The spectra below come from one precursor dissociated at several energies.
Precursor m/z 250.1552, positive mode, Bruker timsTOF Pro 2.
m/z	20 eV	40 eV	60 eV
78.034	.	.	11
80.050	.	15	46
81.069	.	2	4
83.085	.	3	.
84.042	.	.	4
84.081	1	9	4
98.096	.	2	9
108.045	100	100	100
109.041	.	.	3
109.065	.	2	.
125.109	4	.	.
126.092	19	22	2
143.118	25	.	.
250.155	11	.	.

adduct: [M+H]+
formula: C13H19N3O2
smiles: Cc1cc[nH]c1C(=O)NC1CCC(=O)NC1(C)C
